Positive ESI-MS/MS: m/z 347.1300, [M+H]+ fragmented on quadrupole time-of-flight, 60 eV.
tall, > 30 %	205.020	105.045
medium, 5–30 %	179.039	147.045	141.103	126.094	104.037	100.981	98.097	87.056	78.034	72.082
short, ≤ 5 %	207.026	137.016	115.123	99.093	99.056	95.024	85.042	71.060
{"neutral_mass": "346.1212", "precursor_ion": "C15H19N6O2S+", "fragments": "205.020 C8H5N4OS+, 105.045 C6H5N2+, 78.034 C5H4N+", "diagnostic_ions": "72.082 = valine immonium", "formula": "C15H18N6O2S", "rdbe": "10", "groups": "lactam, urea, pyridine, piperazine", "smiles": "CC(C)C1C(=O)NCCN1C(=O)Nc1nnc(-c2ccccn2)s1"}
